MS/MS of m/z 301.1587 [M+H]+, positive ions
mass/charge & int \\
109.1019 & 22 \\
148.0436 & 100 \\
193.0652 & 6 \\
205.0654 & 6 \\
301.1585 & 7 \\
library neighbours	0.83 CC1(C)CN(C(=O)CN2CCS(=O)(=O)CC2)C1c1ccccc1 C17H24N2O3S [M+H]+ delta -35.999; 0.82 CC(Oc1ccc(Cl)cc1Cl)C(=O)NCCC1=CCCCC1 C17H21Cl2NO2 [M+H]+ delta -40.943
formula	C14H24N2O3S
fragments	205.0654 C7H13N2O3S+, 148.0436 C5H10NO2S+, 109.1019 C8H13+
groups	amide; sulfone; tertiary amine
smiles	O=C(CN1CCS(=O)(=O)CC1)NCC1(C2CC2)CCC1
name	N-[(1-cyclopropylcyclobutyl)methyl]-2-(1,1-dioxo-1lambda6-thiomorpholin-4-yl)acetamide
instrument	Bruker timsTOF Pro 2
collision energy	20 eV
ccs	179.2
